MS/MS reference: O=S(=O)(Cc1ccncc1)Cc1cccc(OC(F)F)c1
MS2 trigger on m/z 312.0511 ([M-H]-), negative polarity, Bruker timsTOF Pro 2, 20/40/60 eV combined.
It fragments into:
over 30%: m/z 91.043, 155.005 [C6H5NO2S-], 198.092, 312.052 [C14H12F2NO3S-]
5 to 30%: m/z 248.089
up to 5%: m/z 106.042 [C7H6O-], 200.087
CCS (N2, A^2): 159.7
